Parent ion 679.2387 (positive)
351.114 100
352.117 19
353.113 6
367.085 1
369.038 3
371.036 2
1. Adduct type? [2M+Na]+
2. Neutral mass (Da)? 328.1245
3. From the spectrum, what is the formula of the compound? C18H20N2O2S
4. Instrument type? Bruker timsTOF Pro 2
5. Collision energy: 20 eV
6. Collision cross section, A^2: 259.3
